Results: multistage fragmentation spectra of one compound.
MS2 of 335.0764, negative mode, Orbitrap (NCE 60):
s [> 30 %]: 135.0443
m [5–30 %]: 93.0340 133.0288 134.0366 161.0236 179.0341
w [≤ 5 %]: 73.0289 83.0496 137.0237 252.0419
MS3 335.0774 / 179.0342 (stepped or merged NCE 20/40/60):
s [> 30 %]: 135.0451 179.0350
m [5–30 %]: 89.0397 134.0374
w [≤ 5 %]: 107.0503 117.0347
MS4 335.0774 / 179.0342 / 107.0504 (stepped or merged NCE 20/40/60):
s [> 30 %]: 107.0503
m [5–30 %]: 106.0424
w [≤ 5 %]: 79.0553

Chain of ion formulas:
C16H15O8-, minus C7H8O4 gives C9H7O4-, minus C2O3 gives C7H7O-
- What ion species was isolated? [M-H]-
- Which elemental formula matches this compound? C16H16O8
- Based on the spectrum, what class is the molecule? Phenylpropanoids and polyketides / Cinnamic acids and derivatives
- Natural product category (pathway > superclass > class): Shikimates and Phenylpropanoids > Phenylpropanoids (C6-C3)
- Compound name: 5-O-Caffeoylshikimic acid
- Can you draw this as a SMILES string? O=C(C=Cc1ccc(O)c(O)c1)OC1CC(C(=O)O)=CC(O)C1O
